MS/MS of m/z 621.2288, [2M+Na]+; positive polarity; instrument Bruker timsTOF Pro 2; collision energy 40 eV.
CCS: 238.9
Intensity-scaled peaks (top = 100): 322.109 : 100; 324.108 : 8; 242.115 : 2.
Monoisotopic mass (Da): 299.1191
Anyone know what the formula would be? C14H21NO4S
Major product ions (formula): 322.109 C14H21NNaO4S+
Please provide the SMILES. Cc1ccc(C(=O)N(C)C2CCCCC2S(C)(=O)=O)o1
